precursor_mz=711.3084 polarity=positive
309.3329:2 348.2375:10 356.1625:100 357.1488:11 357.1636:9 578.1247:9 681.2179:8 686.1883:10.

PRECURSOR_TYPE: [2M+H]+. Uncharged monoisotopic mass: 355.1508. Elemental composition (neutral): C17H20F3N3O2. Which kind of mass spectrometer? Bruker timsTOF Pro 2. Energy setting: 20/40/60 eV combined. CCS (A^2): 236.0.
